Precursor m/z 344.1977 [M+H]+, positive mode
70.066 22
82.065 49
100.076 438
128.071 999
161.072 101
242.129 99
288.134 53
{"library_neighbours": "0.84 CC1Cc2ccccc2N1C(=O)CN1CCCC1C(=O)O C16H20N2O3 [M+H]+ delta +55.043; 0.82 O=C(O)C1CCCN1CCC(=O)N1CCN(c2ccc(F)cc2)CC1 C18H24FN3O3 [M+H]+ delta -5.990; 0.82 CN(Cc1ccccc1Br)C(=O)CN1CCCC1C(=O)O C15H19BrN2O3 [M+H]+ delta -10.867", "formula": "C19H25N3O3", "precursor_ion": "C19H26N3O3+", "smiles": "Cn1c(CN2CCCC2C(=O)OC(C)(C)C)nc2ccccc2c1=O", "instrument": "Bruker timsTOF Pro 2", "collision_energy": "40 eV", "ccs": "183.8"}
